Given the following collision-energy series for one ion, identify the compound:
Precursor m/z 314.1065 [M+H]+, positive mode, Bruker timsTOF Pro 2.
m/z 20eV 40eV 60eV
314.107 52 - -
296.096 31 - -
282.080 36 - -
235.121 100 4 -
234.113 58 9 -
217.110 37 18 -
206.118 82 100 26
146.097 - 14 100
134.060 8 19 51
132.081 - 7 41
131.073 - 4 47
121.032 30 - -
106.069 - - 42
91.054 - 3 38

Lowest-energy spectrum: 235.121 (C13H17NO3+) on top. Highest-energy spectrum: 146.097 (C10H12N+) on top.
{"fragments": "296.096 C14H18NO4S+; 282.080 C13H16NO4S+; 235.121 C13H17NO3+; 234.113 C13H16NO3+; 217.110 C13H15NO2+; 206.118 C12H16NO2+; 146.097 C10H12N+; 134.060 C8H8NO+", "formula": "C14H19NO5S", "name": "methyl 4-(2-methanesulfonyl-2-methylpropanamido)-2-methylbenzoate", "smiles": "COC(=O)c1ccc(NC(=O)C(C)(C)S(C)(=O)=O)cc1C"}
